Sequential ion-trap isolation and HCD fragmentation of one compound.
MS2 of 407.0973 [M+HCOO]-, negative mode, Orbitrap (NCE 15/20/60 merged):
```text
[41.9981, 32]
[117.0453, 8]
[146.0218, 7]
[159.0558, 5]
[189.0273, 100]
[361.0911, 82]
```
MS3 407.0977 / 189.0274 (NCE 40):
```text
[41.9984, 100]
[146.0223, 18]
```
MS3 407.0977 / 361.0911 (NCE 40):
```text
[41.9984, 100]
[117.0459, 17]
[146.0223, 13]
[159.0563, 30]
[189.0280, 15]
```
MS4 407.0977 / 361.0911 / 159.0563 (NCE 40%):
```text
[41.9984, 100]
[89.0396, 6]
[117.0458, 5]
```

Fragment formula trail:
C18H14F3N4O4-, minus CH2O2 gives C17H12F3N4O2-, minus C8H5F3N2O gives C9H7N2O-
Question: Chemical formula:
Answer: C17H13F3N4O2
Question: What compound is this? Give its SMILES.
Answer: O=C(NCCc1nnc(-c2ccccc2)o1)c1ccnc(C(F)(F)F)c1
